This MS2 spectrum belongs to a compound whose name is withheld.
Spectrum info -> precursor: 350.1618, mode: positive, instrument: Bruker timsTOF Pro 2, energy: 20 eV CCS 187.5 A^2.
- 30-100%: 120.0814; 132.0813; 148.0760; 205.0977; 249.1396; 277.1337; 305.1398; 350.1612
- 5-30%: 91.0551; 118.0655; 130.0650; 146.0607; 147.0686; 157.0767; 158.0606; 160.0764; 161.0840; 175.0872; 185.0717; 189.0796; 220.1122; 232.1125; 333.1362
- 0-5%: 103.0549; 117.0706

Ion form [M+H]+; neutral M computed as 350.1618 - 1.0073 = 349.1545.
At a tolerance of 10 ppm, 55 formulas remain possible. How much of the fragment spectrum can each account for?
C10H21FN9O2P +1.5 ppm, 98%
C19H19N5O2 +1.9 ppm, 100%
C17H24N3O3P -2.9 ppm, 89%
C11H23N7O4S +3.7 ppm, 82%
C14H19F4N5O +5.6 ppm, 91%
Parsimony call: C19H19N5O2 (+1.9 ppm, RDBE 13) beats C10H21FN9O2P, which covers the fragments equally but needs more heteroatom kinds.
Observed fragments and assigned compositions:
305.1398 C18H17N4O+, loss of formamide (or NH3 + CO) (CH3NO)
205.0977 C11H13N2O2+, loss of C8H7N3
148.0760 C9H10NO+, loss of C10H10N4O
132.0813 C9H10N+, loss of C10H10N4O2
120.0814 C8H10N+, loss of C11H10N4O2; phenylalanine immonium
Candidate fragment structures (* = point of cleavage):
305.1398 *C(Cc1ccccc1)NC(=O)Cn1cc(-c2ccccc2)nn1
205.0977 *CC(=O)NC(Cc1ccccc1)C(N)=O
148.0760 *C(Cc1ccccc1)C(N)=O
120.0814 *NC(*)Cc1ccccc1
Compound: NC(=O)C(Cc1ccccc1)NC(=O)Cn1cc(-c2ccccc2)nn1; Formula: C19H19N5O2
